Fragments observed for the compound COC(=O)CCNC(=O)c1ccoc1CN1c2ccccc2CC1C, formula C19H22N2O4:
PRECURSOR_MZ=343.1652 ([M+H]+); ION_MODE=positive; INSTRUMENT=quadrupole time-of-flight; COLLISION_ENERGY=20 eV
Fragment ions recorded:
mz,intensity
132.082,8
133.089,5
136.040,3
146.097,3
210.077,42
240.103,100
311.140,2
343.166,68
Collision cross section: 182.1
